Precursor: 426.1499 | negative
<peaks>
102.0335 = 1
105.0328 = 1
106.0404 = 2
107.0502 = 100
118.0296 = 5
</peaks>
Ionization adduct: [M-H]-
Candidate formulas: C22H25N3O4S (+1.4 ppm), C15H27F6N3S2 (+5.0 ppm), C17H31FNO6PS (-5.1 ppm), C21H28F2NO2PS (+5.9 ppm); 166 CHNOPSFCl formulas within 10 ppm
MolecularFormula: C22H25N3O4S
Main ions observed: 107.0502 C7H7O-
What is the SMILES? Cc1ccc(OCCNC(=O)C2CCN(S(=O)(=O)c3ccc(C#N)cc3)CC2)cc1
Which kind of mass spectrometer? Bruker timsTOF Pro 2
Which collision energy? 40 eV
CCS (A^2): 200.1
